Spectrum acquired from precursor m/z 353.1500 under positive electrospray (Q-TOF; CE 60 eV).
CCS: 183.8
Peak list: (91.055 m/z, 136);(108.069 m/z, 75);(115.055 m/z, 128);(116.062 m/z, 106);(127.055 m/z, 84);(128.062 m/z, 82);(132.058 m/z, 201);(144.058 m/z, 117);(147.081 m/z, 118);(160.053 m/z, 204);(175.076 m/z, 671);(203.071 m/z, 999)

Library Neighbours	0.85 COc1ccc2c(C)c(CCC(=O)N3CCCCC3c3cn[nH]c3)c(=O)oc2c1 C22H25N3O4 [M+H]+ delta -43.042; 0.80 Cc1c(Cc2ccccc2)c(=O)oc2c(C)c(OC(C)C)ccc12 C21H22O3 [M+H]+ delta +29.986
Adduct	[M+H]+
Neutral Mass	352.1423
Candidate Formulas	C20H20N2O4 (+1.2 ppm), C15H26F2N2OS2 (-7.8 ppm), C17H24N2O4S (-8.4 ppm); 76 CHNOPSFCl formulas within 10 ppm
Formula	C20H20N2O4
Fragments	203.071 C12H11O3+; 175.076 C11H11O2+; 160.053 C10H8O2+; 147.081 C10H11O+; 144.058 C10H8O+; 132.058 C9H8O+; 116.062 C9H8+; 115.055 C9H7+
Groups	amide; methoxy; benzene ring; pyridine
Smiles	COc1ccc2c(C)c(CCC(=O)NCc3ccncc3)c(=O)oc2c1
